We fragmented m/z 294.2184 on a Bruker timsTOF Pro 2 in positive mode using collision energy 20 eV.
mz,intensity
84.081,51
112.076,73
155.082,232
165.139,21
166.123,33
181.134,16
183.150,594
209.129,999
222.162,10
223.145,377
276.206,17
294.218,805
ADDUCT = [M+H]+
NEUTRAL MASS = 293.2103
PRECURSOR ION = C16H28N3O2+
FRAGMENTS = 223.145 C12H19N2O2+, 209.129 C11H17N2O2+, 183.150 C10H19N2O+
DIAGNOSTIC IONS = 84.081 = tetrahydropyridinium (piperidine type)
FORMULA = C16H27N3O2
RDBE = 5
GROUPS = amide; urea; piperidine
SMILES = O=C(NCC1CC1)C1CCCN(C(=O)NCC2CCC2)C1
NAME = N1-(cyclobutylmethyl)-N3-(cyclopropylmethyl)piperidine-1,3-dicarboxamide
